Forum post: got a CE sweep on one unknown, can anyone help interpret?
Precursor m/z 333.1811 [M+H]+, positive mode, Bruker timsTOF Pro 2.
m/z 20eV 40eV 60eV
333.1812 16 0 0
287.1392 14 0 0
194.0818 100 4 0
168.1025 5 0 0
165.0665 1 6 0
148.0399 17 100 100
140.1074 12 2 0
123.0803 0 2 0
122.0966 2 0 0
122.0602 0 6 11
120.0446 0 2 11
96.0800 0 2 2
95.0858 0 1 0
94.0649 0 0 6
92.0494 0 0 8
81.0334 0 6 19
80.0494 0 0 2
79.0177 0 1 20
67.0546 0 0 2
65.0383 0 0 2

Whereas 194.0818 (C10H12NO3+) is the most intense fragment under gentle conditions, 148.0399 (C8H6NO2+) prevails under harsh ones.
FRAGMENTS	287.1392 C16H19N2O3+; 194.0818 C10H12NO3+; 148.0399 C8H6NO2+; 140.1074 C8H14NO+; 122.0602 C7H8NO+; 120.0446 C7H6NO+; 81.0334 C5H5O+; 79.0177 C5H3O+
FORMULA	C18H24N2O4
SMILES	CCOC(=O)c1[nH]c(C)c(C(=O)NC(C)CCc2ccco2)c1C
